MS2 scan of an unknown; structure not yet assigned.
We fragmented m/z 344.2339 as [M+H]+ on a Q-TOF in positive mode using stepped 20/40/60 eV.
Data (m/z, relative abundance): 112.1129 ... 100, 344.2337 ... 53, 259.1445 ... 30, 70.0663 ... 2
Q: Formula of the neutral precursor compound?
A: C20H29N3O2
Q: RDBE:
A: 8
Q: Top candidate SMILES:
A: CC1CCN(CC(=O)Nc2ccccc2C(=O)NC2CCCC2)CC1
